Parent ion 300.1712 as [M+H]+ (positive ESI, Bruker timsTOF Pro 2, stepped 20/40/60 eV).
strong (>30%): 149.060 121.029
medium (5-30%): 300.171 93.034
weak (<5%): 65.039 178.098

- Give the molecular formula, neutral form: C17H21N3O2
- Resolved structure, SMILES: CCOc1ccc(C(=O)N2CCCC(c3ccn[nH]3)C2)cc1
- Identify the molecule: 1-(4-ethoxybenzoyl)-3-(1H-pyrazol-5-yl)piperidine
